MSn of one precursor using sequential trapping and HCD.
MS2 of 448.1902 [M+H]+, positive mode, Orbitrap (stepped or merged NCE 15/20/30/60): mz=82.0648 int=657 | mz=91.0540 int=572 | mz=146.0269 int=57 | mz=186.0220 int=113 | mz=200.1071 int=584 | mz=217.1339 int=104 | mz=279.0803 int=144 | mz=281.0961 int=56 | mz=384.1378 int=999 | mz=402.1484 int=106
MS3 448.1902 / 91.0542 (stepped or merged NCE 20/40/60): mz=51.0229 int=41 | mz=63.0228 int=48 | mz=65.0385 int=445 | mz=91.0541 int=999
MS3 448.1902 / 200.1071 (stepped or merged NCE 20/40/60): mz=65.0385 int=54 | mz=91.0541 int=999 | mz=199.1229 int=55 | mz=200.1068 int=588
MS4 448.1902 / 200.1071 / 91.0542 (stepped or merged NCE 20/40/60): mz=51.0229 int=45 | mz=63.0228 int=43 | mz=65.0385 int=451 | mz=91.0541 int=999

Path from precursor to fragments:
C22H30N3O5S+, minus C15H23N3O5S gives C7H7+
C22H30N3O5S+, minus C9H16N2O4S gives C13H14NO+, minus C6H7NO gives C7H7+
{"formula": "C22H29N3O5S", "smiles": "CCOC(=O)c1c(C)[nH]c(C)c1S(=O)(=O)N1CCC(C(=O)NCc2ccccc2)CC1", "name": "ETHYL 4-{[4-(BENZYLCARBAMOYL)PIPERIDIN-1-YL]SULFONYL}-2,5-DIMETHYL-1H-PYRROLE-3-CARBOXYLATE"}
